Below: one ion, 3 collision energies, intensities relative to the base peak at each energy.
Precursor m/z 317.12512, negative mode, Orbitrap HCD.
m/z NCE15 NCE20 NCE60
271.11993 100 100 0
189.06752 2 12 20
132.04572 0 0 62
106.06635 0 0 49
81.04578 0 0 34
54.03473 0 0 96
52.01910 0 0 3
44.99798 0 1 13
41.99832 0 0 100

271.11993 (C14H15N4O2-) rules the low-energy spectrum, and 41.99832 (CNO-) rules the high-energy one.
Q: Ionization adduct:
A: [M+HCOO]-
Q: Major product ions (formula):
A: 271.11993 C14H15N4O2-; 189.06752 C10H9N2O2-; 132.04572 C8H6NO-; 106.06635 C7H8N-; 81.04578 C4H5N2-; 41.99832 CNO-
Q: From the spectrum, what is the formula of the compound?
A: C14H16N4O2
Q: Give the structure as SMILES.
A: CNC(=O)c1ccc(C)c(NC(=O)c2ccnn2C)c1
